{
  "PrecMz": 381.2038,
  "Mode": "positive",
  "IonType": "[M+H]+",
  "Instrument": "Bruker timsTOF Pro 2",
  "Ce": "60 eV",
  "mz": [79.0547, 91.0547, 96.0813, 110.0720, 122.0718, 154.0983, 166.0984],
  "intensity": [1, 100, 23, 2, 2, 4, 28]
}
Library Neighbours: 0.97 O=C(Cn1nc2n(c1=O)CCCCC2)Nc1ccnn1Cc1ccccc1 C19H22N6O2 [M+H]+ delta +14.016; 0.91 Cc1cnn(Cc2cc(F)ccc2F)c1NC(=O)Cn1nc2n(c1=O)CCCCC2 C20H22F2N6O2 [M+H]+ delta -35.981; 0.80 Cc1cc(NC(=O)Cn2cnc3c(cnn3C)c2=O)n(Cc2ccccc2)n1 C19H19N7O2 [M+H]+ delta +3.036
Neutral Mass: 380.1961
Formula: C20H24N6O2
Fragments: 166.0984 C8H12N3O+; 154.0983 C7H12N3O+; 91.0547 C7H7+
Groups: amide, benzene ring, pyrazole
Smiles: Cc1cc(NC(=O)Cn2nc3n(c2=O)CCCCC3)n(Cc2ccccc2)n1
